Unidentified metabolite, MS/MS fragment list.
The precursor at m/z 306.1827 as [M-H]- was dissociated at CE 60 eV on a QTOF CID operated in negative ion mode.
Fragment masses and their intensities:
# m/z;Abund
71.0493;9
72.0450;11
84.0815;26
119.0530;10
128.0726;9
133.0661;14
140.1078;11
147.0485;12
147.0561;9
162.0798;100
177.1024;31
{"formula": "C16H25N3O3", "smiles": "Cc1nn(C)c(C)c1CC(C)C(=O)NC(C)(C(=O)O)C1CC1"}
